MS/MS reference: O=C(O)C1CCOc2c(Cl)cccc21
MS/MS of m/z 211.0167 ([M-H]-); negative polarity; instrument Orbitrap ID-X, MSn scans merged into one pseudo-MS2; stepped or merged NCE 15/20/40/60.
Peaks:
{(41.0031, 2) = C2HO-|(65.0031, 2) = C4HO-|(89.0395, 4) = C7H5-|(117.0344, 13) = C8H5O-|(130.0421, 7) = C9H6O-|(145.0292, 8) = C9H5O2-|(153.0110, 8) = C8H6ClO-|(167.0264, 100) = C9H8ClO-|(181.0058, 67) = C9H6ClO2-}
